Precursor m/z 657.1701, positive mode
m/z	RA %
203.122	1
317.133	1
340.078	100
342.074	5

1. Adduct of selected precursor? [2M+Na]+
2. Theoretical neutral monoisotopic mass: 317.0897
3. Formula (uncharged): C14H17F2NO3S
4. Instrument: Bruker timsTOF Pro 2
5. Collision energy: 60 eV
6. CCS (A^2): 238.6
